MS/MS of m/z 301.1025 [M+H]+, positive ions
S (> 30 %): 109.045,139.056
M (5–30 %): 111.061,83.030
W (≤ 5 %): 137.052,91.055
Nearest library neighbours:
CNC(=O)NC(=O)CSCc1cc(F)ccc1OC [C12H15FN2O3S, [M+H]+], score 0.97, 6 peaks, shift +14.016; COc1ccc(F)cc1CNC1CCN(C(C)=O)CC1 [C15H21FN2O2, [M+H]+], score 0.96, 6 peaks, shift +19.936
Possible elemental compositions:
C13H14F6O (+1.1 ppm), C8H12F4N6O2 (-1.9 ppm), C11H22FO4PS (-2.7 ppm), C13H17FN2O3S (+2.8 ppm), C7H18FN6O2PS (+6.2 ppm); 47 CHNOPSFCl formulas within 10 ppm
What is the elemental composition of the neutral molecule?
C13H17FN2O3S
Note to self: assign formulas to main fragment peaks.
139.056 C8H8FO+, 111.061 C7H8F+, 109.045 C7H6F+, 83.030 C5H4F+
Detected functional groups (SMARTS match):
amide, imide, methoxy, urea, thioether, benzene ring, aryl fluoride
Proposed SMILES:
N(C(=O)CSCc1cc(F)ccc1OC)C(=O)NCC
Instrument:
Bruker timsTOF Pro 2
Which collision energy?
40 eV
Collision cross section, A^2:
156.4
